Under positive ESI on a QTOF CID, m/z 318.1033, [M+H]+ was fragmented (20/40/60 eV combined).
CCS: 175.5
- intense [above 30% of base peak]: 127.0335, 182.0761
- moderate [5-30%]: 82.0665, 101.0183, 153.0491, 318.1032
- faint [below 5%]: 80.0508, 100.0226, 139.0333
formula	C14H15N5O2S
groups	tertiary amine; aniline nitrogen; piperazine; furan; thiazole
smiles	c1csc(N2CCN(Cc3nc(-c4ccoc4)no3)CC2)n1
